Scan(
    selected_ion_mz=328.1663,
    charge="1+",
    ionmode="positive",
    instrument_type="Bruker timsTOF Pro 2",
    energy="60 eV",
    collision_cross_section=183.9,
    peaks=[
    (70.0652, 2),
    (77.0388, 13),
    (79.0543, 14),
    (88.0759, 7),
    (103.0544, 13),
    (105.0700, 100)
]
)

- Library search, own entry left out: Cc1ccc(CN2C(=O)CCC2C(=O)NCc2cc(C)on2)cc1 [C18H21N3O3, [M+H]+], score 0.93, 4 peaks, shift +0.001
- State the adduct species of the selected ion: [M+H]+
- Neutral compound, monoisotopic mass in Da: 327.1583
- Formula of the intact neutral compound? C18H21N3O3
- Structure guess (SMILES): Cc1ccc(Cn2cccc(NC(=O)N3CCC(O)C3)c2=O)cc1
